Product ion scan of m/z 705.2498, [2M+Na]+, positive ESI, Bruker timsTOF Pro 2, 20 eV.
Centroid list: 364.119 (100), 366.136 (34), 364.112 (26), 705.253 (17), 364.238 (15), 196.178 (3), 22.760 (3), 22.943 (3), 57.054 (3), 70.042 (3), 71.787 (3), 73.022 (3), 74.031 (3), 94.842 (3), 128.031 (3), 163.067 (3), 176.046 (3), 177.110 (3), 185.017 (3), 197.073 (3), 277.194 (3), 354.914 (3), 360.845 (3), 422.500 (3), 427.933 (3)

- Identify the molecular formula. C16H23NO5S
- Assign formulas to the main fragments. 364.119 C16H23NNaO5S+, 163.067 C6H13NO2S+, 70.042 C4H6O+
- What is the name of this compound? 2-[(4-methoxycyclohexyl)(methyl)sulfamoyl]-4-methylbenzoic acid
- Inferred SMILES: COC1CCC(N(C)S(=O)(=O)c2cc(C)ccc2C(=O)O)CC1
